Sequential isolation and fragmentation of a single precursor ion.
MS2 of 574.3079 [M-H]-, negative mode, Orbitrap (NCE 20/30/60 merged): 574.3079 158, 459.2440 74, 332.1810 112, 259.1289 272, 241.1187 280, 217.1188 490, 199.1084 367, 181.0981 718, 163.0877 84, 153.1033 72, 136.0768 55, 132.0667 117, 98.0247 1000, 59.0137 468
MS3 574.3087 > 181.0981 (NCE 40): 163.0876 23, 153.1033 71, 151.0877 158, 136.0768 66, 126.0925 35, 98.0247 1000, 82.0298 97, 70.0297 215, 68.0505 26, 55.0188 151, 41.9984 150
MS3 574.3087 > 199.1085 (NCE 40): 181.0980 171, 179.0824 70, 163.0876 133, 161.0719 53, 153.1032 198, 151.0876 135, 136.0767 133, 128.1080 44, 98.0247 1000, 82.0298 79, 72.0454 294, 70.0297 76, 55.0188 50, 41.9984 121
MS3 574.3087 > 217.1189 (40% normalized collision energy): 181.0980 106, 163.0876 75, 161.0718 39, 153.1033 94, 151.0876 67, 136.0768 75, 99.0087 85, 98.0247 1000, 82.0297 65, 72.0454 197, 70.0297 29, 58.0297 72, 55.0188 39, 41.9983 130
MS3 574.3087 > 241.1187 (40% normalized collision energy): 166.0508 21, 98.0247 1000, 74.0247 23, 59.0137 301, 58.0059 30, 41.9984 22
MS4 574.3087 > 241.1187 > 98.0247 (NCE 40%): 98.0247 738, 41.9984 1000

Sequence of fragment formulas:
C25H44N5O10- -(C16H31N3O8)-> C9H13N2O2-
C25H44N5O10- -(C16H29N3O7)-> C9H15N2O3-
C25H44N5O10- -(C16H27N3O6)-> C9H17N2O4-
C25H44N5O10- -(C14H27N3O6)-> C11H17N2O4- -(C7H13NO2)-> C4H4NO2-
{"formula": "C25H45N5O10", "smiles": "CC(=O)N(O)CCCCCNC(=O)CCC(=O)N(O)CCCCCNC(=O)CCC(=O)N(O)CCCCC(=O)O", "name": "MFO-1"}
